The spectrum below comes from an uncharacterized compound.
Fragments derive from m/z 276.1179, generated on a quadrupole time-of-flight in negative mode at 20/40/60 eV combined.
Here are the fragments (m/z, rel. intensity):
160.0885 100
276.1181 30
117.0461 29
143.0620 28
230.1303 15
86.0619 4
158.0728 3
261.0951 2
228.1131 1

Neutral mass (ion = [M-H]-): 276.1179 + 1.0073 = 277.1252 Da.
Accurate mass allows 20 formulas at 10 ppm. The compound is C14H19N3OS (+1.1 ppm, 7 rings plus double bonds).
Peak-by-peak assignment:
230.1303 C13H16N3O-, loss of CH2S
160.0885 C9H10N3-, loss of C5H8OS
143.0620 C9H7N2-, loss of C5H11NOS
117.0461 C7H5N2-, loss of C7H13NOS
86.0619 C4H8NO-, loss of C10H10N2S
Compound: CCC(SC)C(=O)NC(C)c1nc2ccccc2[nH]1; Formula: C14H19N3OS
The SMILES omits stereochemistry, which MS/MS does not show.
